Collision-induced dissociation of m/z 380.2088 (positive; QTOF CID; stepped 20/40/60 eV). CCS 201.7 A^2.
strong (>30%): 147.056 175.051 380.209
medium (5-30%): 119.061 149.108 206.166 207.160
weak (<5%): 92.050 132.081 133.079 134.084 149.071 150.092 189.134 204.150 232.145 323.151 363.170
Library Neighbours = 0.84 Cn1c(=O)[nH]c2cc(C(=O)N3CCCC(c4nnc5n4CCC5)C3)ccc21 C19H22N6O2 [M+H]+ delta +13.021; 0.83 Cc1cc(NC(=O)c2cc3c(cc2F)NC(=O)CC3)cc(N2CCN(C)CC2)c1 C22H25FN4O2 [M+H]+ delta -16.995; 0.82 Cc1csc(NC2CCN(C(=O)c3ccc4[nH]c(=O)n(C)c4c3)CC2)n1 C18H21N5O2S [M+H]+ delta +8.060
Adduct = [M+H]+
Formula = C21H25N5O2
Precursor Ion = C21H26N5O2+
Smiles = Cc1cc(NC(=O)c2ccc3c(c2)[nH]c(=O)n3C)cc(N2CCN(C)CC2)c1
Name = 1-methyl-N-[3-methyl-5-(4-methylpiperazin-1-yl)phenyl]-2-oxo-2,3-dihydro-1H-1,3-benzodiazole-5-carboxamide
